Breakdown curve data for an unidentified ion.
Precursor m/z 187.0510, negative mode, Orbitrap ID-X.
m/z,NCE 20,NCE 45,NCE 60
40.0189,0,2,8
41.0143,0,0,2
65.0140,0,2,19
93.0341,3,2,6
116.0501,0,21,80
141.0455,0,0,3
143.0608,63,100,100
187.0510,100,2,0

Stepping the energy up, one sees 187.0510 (C10H7N2O2-) lose its lead to 143.0608 (C9H7N2-).
1. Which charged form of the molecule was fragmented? [M-H]-
2. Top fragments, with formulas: 143.0608 C9H7N2-; 65.0140 C3HN2-
3. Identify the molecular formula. C10H8N2O2
4. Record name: 4-(1H-Imidazol-4-yl)benzoic Acid
5. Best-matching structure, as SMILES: O=C(O)c1ccc(-c2cnc[nH]2)cc1
